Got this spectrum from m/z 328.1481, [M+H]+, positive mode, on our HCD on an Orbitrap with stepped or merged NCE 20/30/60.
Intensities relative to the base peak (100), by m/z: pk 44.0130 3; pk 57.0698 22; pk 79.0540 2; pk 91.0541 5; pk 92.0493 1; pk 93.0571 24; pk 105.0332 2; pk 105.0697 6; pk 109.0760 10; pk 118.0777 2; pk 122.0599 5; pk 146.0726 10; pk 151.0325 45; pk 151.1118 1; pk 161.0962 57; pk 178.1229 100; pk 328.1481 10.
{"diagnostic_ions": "57.0698 = butyl cation", "formula": "C18H21N3OS", "rdbe": "10", "groups": "amide, aniline nitrogen, benzene ring", "smiles": "CC(C)(C)c1ccc(C(=O)NC(=S)Nc2ccc(N)cc2)cc1", "name": "Tenovin-3"}
